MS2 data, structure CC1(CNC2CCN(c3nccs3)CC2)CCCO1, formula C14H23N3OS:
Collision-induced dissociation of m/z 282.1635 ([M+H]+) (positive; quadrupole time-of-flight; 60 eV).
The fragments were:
113.0172 100 C4H5N2S+
86.0061 25 C3H4NS+
139.0330 18 C6H7N2S+
111.0015 5 C4H3N2S+
112.0220 5 C5H6NS+
99.0141 5
95.0606 4 C5H7N2+
125.0172 2 C5H5N2S+
